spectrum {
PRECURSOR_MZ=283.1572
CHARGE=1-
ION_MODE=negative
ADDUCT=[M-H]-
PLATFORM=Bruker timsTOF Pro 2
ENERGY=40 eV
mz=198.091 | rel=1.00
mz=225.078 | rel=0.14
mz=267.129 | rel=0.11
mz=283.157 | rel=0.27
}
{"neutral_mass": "284.1637", "precursor_ion": "C16H19N4O-", "fragments": "225.078 C12H9N4O-", "formula": "C16H20N4O", "rdbe": "9", "groups": "amide; benzene ring", "smiles": "CC(C)(C)C(=O)Nc1cccc(-c2nc(C3CC3)n[nH]2)c1"}
